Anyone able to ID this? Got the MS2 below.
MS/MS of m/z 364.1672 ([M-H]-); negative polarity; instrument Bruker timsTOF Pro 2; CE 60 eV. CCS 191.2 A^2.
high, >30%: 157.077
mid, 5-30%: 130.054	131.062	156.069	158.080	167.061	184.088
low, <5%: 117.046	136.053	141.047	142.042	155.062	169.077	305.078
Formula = C21H23N3O3
Smiles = C1CCN(C(=O)c2cc(OC)c(C)c(OC)c2)C1c1nc2ccccc2[nH]1
